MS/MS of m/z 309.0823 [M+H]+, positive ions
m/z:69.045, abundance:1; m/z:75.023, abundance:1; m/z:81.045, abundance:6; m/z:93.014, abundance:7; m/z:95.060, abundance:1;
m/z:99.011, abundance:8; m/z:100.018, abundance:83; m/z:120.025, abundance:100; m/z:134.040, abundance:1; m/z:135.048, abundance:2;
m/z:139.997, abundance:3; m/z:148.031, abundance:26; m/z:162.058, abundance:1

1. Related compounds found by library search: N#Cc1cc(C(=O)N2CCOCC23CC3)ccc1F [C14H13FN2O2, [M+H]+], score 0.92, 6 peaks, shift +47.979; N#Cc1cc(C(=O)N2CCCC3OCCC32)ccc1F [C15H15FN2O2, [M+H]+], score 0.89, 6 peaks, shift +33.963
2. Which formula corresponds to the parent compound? C13H13FN4O2S
3. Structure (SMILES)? CN(CCn1cccn1)S(=O)(=O)c1cccc(F)c1C#N
4. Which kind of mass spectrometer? Bruker timsTOF Pro 2
5. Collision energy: 60 eV
6. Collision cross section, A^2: 159.3
